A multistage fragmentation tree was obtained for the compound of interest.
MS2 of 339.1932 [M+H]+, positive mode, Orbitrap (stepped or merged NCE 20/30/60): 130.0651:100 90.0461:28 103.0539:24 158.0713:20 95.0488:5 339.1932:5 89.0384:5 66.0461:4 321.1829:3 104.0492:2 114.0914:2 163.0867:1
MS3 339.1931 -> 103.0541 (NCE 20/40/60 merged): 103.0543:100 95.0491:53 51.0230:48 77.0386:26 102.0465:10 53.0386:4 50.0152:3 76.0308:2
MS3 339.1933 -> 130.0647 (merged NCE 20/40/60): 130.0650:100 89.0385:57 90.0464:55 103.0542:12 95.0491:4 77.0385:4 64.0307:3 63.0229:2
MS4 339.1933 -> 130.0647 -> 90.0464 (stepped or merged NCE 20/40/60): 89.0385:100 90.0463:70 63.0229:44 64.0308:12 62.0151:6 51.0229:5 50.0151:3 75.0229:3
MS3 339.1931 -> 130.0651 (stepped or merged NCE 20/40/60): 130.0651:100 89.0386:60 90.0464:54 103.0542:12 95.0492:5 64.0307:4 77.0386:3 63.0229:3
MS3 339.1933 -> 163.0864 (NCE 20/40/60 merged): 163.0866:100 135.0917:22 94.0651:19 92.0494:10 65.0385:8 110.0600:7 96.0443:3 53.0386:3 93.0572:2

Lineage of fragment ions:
C18H23N6O+ -(C10H16N6O)-> C8H7+
C18H23N6O+ -(C9H15N5O)-> C9H8N+ -(C2H2N)-> C7H6+
C18H23N6O+ -(C9H12N4)-> C9H11N2O+
formula	C18H22N6O
smiles	OC1CC(Cn2cccn2)CC1NCc1ccc(-n2ccnn2)cc1
name	rac-(1R,2R)-4-[(1H-pyrazol-1-yl)methyl]-2-({[4-(1H-1,2,3-triazol-1-yl)phenyl]methyl}amino)cyclopentan-1-ol
